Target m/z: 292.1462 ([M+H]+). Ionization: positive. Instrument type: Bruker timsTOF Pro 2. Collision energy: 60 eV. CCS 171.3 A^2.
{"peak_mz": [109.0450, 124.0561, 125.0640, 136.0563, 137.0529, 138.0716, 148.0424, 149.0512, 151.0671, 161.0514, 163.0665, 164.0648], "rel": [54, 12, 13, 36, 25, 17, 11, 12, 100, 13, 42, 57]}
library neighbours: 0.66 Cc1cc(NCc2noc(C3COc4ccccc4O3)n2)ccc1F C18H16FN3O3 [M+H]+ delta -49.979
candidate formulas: C15H18FN3O2 (+2.1 ppm), C14H23ClFNO2 (-4.2 ppm), C9H20F3N3O4 (-5.7 ppm), C12H22FN3O2S (-9.5 ppm); 18 CHNOPSFCl formulas within 10 ppm
formula: C15H18FN3O2
precursor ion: C15H19FN3O2+
fragments: 138.0716 C8H9FN+; 136.0563 C8H7FN+; 125.0640 C7H8FN+; 124.0561 C7H7FN+; 109.0450 C7H6F+
name: 3-fluoro-2-methyl-N-{[5-(oxan-4-yl)-1,2,4-oxadiazol-3-yl]methyl}aniline
smiles: Cc1c(F)cccc1NCc1noc(C2CCOCC2)n1
